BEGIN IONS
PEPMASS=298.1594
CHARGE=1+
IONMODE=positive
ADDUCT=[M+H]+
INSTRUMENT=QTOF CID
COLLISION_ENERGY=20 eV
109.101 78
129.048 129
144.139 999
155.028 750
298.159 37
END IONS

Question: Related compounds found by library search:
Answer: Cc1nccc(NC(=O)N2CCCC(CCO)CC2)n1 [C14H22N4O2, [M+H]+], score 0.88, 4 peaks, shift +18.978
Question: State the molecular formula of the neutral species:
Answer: C14H23N3O2S
Question: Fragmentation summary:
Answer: 155.028 C6H7N2OS+, 144.139 C8H18NO+, 129.048 C5H9N2S+, 109.101 C8H13+
Question: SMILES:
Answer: Cc1nc(NC(=O)NCC2(CCO)CCCC2)sc1C
